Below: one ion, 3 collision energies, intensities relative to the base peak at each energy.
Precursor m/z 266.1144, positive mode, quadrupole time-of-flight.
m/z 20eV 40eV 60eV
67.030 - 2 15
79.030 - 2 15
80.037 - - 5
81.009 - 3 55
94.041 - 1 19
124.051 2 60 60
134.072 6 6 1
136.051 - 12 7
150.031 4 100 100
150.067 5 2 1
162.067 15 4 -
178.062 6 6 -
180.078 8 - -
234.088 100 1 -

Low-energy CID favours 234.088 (C11H12N3O3+), whereas high-energy CID favours 150.031 (C6H4N3O2+).
adduct: [M+H]+
fragments: 234.088 C11H12N3O3+; 162.067 C8H8N3O+; 150.031 C6H4N3O2+; 136.051 C6H6N3O+; 124.051 C5H6N3O+; 94.041 C4H4N3+; 79.030 C4H3N2+
formula: C12H15N3O4
smiles: C#CCOCCC(=O)Nc1cc(C(=O)OC)nn1C
